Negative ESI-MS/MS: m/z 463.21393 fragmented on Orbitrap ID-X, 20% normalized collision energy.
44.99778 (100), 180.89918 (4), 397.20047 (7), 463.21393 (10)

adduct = [M+HCOO]-
neutral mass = 418.2156
candidate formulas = C24H31FO5 (+0.4 ppm), C17H37ClFN2O4P (-1.5 ppm), C19H34N2O6S (+4.7 ppm); 51 CHNOPSFCl formulas within 5 ppm
formula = C24H31FO5
fragments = 397.20047 C24H29O5-, 44.99778 CHO2-
class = Pregnane steroids
smiles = O(C(C)=O)C1(C(C)=O)CCC2C3CC(C)C4=CC(=O)C=CC4(C)C3(F)C(O)CC21C
name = Fluorometholone acetate
